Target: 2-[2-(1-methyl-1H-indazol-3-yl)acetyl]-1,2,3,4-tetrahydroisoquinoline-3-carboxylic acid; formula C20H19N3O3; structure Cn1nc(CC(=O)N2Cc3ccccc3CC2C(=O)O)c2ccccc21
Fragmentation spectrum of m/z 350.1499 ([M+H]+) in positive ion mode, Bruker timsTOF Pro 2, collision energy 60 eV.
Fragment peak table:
91.055 30 C7H7+
103.055 2 C8H7+
105.070 5 C8H9+
115.055 6 C9H7+
117.058 15 C8H7N+
118.065 31 C8H8N+
130.066 36 C9H8N+
132.081 40 C9H10N+
145.076 100 C9H9N2+
Collision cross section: 180.1
